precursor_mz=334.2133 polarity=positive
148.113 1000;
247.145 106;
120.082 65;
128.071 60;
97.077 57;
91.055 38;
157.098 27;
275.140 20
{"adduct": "[M+H]+", "candidate_formulas": "C18H27N3O3 (+2.3 ppm), C16H24FN7 (-5.1 ppm), C16H26F3N3O (+9.7 ppm); 18 CHNOPSFCl formulas within 10 ppm", "formula": "C18H27N3O3", "fragments": "247.145 C14H19N2O2+, 148.113 C10H14N+, 128.071 C6H10NO2+, 120.082 C8H10N+, 97.077 C5H9N2+", "smiles": "CCN(C)C(C(=O)N1CCCN(C(=O)OC)CC1)c1ccccc1", "instrument": "Bruker timsTOF Pro 2", "collision_energy": "40 eV", "ccs": "172.5"}
